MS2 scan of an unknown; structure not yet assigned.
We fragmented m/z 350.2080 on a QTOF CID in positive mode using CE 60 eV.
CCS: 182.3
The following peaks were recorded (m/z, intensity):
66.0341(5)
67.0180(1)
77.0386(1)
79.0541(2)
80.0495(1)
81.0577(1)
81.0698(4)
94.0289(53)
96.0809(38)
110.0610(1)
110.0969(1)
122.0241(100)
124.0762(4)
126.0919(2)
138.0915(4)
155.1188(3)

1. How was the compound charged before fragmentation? [M+H]+
2. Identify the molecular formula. C18H27N3O4
3. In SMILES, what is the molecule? CNC(=O)CC1(O)CCCN(C(=O)c2cccnc2OCC(C)C)C1
